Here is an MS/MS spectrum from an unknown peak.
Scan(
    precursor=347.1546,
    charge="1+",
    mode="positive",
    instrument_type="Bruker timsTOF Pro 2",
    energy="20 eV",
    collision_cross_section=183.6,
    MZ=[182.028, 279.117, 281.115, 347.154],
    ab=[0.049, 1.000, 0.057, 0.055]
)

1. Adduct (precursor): [M+H]+
2. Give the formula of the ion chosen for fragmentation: C17H23N4O2S+
3. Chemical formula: C17H22N4O2S
4. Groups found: amide; piperidine; thiophene; pyrazole
5. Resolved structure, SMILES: C(=O)(c1ccc(CNC(C)=O)s1)N1CCCCC1Cn1cccn1
6. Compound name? N-[(5-{2-[(1H-pyrazol-1-yl)methyl]piperidine-1-carbonyl}thiophen-2-yl)methyl]acetamide
